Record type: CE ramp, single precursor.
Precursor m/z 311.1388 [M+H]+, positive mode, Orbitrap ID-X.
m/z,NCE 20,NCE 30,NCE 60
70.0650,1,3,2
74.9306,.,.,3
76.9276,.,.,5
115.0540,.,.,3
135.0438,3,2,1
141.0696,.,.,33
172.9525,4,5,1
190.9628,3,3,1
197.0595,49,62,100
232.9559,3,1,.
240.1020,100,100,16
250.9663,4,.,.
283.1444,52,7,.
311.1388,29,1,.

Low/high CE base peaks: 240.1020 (C15H14NO2+) / 197.0595 (C13H9O2+).
1. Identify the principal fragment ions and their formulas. 283.1444 C17H19N2O2+, 240.1020 C15H14NO2+, 197.0595 C13H9O2+, 141.0696 C11H9+
2. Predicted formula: C18H18N2O3
3. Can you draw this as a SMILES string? CC1C(=O)NCCN1C(=O)c1ccc(Oc2ccccc2)cc1
